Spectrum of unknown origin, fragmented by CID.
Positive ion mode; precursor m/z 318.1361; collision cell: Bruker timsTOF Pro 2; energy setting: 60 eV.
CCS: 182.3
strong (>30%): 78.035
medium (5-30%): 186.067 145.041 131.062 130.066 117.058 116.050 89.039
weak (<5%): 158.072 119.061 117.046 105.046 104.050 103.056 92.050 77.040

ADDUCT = [M+H]+
FORMULA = C18H15N5O
NAME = N-(3-cyano-2-methylphenyl)-5-methyl-1-(pyridin-2-yl)-1H-pyrazole-4-carboxamide
SMILES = Cc1c(C#N)cccc1NC(=O)c1cnn(-c2ccccn2)c1C
